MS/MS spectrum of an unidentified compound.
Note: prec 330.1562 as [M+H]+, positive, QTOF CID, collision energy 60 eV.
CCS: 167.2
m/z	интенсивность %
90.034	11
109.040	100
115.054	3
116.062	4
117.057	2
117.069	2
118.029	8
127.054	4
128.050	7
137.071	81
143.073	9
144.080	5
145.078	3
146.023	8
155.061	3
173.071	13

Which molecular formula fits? C16H19N5O3. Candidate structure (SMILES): CCn1nc(C)cc1C(=O)Nc1cccc(C(=O)NCC(N)=O)c1.
